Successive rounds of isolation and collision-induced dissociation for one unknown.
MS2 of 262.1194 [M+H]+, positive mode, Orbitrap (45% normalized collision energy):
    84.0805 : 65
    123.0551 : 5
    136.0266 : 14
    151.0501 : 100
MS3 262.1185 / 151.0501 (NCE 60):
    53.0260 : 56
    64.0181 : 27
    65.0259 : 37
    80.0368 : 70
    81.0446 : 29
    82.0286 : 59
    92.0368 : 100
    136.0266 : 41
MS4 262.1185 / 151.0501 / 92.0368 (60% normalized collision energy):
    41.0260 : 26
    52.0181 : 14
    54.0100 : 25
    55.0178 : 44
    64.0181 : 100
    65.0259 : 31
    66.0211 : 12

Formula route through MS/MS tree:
C13H16N3O3+, minus C6H9NO gives C7H7N2O2+, minus C2H3O2 gives C5H4N2+
Which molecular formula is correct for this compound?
C13H15N3O3
Molecular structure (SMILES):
COc1ncccc1N1C(=O)N2CCCC2(C)C1=O
